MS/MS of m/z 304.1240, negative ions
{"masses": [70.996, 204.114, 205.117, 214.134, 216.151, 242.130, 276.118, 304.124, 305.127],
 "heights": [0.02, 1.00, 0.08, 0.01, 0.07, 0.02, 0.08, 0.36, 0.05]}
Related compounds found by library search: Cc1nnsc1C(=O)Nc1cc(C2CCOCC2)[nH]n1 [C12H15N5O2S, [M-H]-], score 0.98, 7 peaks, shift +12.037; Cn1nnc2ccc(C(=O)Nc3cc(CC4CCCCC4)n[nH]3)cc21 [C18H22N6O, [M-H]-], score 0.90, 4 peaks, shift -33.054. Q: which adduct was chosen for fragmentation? [M-H]-. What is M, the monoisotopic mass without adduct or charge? 305.1310. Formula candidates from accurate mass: C14H19N5OS (+0.8 ppm), C11H20FN5O2S (-2.9 ppm), C9H14F3N9 (-3.8 ppm), C11H17F6N3 (-4.6 ppm), C13H23NO5S (+5.2 ppm); 27 CHNOPSFCl formulas within 10 ppm. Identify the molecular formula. C14H19N5OS. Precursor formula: C14H18N5OS-. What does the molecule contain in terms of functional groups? amide; pyrazole. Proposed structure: Cc1nnsc1C(=O)Nc1cc(CC2CCCCC2)n[nH]1. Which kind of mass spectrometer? Bruker timsTOF Pro 2. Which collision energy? 20 eV. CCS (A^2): 179.4.
